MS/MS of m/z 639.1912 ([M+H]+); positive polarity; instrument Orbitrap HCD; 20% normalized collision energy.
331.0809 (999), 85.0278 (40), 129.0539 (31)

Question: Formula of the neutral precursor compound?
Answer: C29H34O16
Question: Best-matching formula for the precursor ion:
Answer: C29H35O16+
Question: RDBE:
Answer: 13
Question: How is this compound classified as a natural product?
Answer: Shikimates and Phenylpropanoids / Flavonoids / Flavonols
Question: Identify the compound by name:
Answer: Ombuoside
Question: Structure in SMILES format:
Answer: COc1cc(O)c2c(=O)c(OC3OC(COC4OC(C)C(O)C(O)C4O)C(O)C(O)C3O)c(-c3ccc(OC)c(O)c3)oc2c1
Question: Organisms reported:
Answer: Gynostemma pentaphyllum
